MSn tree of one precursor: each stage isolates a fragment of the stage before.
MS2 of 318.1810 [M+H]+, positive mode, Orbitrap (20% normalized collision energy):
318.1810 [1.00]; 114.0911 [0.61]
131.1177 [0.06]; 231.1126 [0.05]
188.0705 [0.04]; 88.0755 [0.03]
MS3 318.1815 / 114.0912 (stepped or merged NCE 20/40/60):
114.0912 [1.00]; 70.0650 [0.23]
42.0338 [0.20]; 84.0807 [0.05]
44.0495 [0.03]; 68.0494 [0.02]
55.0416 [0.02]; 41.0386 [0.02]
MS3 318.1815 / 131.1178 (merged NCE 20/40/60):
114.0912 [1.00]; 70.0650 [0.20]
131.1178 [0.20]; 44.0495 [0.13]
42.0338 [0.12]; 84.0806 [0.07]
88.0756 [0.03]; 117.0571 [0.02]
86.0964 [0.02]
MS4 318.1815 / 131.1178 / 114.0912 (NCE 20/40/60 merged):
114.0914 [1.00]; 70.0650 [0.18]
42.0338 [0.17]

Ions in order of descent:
C17H24N3O3+, minus C11H12N2O2 gives C6H12NO+
C17H24N3O3+, minus C11H9NO2 gives C6H15N2O+, minus H3N gives C6H12NO+
State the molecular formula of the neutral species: C17H23N3O3
Suggested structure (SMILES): Cc1ccc(N2C(=O)CC(NCCN3CCOCC3)C2=O)cc1
